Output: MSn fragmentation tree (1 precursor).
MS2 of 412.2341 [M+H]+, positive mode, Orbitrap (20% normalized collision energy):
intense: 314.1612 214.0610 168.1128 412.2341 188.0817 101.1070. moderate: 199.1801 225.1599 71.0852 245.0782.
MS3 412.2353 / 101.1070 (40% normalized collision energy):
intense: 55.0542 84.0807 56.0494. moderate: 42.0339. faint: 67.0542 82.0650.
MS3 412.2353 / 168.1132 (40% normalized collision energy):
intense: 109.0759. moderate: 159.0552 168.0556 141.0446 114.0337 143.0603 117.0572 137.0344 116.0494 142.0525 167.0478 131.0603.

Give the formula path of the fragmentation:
C22H30N5O3+, minus C17H17N3O3 gives C5H13N2+
FORMULA: C22H29N5O3
SMILES: CCC(CC)C(=O)N1CCC(NC(=O)Nc2ccc(Oc3cccnc3)nc2)CC1
